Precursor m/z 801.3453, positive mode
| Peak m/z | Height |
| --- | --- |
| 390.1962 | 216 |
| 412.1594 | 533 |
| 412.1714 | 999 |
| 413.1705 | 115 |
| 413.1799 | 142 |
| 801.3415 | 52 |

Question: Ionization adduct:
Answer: [2M+Na]+
Question: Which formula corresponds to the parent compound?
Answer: C20H27N3O3S
Question: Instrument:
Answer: Bruker timsTOF Pro 2
Question: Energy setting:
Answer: 20 eV
Question: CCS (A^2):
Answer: 281.3
